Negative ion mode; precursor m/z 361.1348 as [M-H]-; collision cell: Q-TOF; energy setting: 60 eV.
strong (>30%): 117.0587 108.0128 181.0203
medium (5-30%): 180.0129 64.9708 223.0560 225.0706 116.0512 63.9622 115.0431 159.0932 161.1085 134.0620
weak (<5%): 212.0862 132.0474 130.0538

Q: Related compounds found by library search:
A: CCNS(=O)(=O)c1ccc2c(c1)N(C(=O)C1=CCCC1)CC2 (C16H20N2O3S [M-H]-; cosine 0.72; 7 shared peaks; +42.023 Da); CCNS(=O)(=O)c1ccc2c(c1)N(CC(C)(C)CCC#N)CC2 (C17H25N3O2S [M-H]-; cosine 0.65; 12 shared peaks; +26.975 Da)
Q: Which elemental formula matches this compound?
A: C17H22N4O3S
Q: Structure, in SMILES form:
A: CCNS(=O)(=O)c1ccc2c(c1)N(C(=O)c1cnn(C(C)C)c1)CC2
Q: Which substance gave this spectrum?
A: N-ethyl-1-[1-(propan-2-yl)-1H-pyrazole-4-carbonyl]-2,3-dihydro-1H-indole-6-sulfonamide
